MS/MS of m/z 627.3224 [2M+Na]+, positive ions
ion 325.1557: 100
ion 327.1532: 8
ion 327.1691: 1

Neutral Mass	302.1664
Formula	C14H26N2O3S
Fragments	325.1557 C14H26N2NaO3S+
Instrument	Bruker timsTOF Pro 2
Collision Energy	stepped 20/40/60 eV
Ccs	246.9
